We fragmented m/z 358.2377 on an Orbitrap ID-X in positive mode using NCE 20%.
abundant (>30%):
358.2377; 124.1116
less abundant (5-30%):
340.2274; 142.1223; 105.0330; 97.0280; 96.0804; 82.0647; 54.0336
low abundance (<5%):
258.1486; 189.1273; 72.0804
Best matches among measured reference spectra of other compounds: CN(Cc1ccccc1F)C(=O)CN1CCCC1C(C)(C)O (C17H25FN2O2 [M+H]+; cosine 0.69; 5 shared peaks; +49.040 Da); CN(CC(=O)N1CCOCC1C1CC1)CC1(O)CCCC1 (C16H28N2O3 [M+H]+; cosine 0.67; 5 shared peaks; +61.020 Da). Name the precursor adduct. [M+H]+. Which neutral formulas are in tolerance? C22H31NO3 (+0.1 ppm), C15H31N7OS (-1.8 ppm), C17H34F3NOS (-2.5 ppm), C17H31F4NO2 (+3.7 ppm), C15H28FN7O2 (+4.4 ppm); 12 CHNOPSFCl formulas within 5 ppm. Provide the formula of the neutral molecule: C22H31NO3. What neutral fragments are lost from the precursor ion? H2O (water) to 340.2274. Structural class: Benzene and substituted derivatives. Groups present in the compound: ester; alcohol; tertiary amine; benzene ring; alkyne. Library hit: oxybutynin. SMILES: C(O)(C(=O)OCC#CCN(CC)CC)(c1ccccc1)C1CCCCC1.
